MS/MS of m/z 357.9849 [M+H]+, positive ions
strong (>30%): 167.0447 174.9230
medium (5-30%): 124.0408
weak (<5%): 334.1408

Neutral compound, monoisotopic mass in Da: 356.9783. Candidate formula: C12H12BrN3O3S. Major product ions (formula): 174.9230 C5H4BrS+, 167.0447 C7H7N2O3+, 124.0408 C6H6NO2+. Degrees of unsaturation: 8. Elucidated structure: O=C1NC(=O)C2CN(C(=O)NCc3sccc3Br)CC12. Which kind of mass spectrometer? Bruker timsTOF Pro 2. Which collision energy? 60 eV. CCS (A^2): 169.6.
